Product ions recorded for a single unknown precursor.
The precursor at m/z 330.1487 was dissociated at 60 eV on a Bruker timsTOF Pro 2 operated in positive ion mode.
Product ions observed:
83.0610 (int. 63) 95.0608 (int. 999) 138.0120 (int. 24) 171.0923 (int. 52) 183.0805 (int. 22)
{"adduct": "[M+H]+", "formula": "C17H20ClN5", "smiles": "CC(C)c1c(NCc2nccn2C)cnn1-c1ccccc1Cl"}
